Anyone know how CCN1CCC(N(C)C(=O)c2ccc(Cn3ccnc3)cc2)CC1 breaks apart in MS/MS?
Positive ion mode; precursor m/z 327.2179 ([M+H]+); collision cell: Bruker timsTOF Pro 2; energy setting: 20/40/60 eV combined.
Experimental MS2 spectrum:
**DOMINANT, above 30% of base peak** 110.097 [C7H12N+]; 112.113 [C7H14N+]; 327.219 [C19H27N4O+]
**INTERMEDIATE, 5-30%** 84.081 [C5H10N+]; 185.072 [C11H9N2O+]
**MINOR, below 5%** 108.081 [C7H10N+]; 130.067 [C9H8N+]; 160.113 [C11H14N+]
CCS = 187.8
